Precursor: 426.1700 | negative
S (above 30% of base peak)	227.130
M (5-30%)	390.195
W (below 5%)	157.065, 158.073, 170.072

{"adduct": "[M+Cl]-", "formula": "C22H25N5O2", "smiles": "O=C(NCc1cccc(CO)c1)N1CCCC(c2n[nH]c(-c3ccccc3)n2)C1", "instrument": "Bruker timsTOF Pro 2", "collision_energy": "stepped 20/40/60 eV", "ccs": "287.7"}
